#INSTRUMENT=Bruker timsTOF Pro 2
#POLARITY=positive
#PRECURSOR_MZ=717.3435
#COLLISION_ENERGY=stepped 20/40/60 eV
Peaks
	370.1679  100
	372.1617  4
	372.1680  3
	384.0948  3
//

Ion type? [2M+Na]+
What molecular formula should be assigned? C17H25N5OS
Calc. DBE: 8
